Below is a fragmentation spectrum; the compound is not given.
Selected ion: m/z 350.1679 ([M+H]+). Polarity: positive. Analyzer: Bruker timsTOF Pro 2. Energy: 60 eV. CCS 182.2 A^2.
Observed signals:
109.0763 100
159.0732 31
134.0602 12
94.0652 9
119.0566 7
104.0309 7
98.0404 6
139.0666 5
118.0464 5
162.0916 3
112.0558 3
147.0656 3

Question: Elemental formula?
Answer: C18H21F2N3O2
Question: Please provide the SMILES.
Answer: Cc1ccc2c(c1)OC(C)CN2C(=O)Cc1c(C)nn(C(F)F)c1C
